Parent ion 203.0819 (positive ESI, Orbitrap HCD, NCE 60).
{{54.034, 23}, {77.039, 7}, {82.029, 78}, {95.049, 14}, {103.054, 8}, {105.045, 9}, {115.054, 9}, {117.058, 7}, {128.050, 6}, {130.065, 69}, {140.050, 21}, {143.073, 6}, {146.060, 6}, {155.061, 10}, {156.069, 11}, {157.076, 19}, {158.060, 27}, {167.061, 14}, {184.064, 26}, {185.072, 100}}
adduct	[M+H]+
neutral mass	202.0742
formula	C11H10N2O2
neutral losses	H2O (water) to 185.072; H4O2 (two waters) to 167.061
np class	Alkaloids > Anthranilic acid alkaloids
smiles	O=c1c2ccccc2nc2n1CCC2O
name	Vasicinone
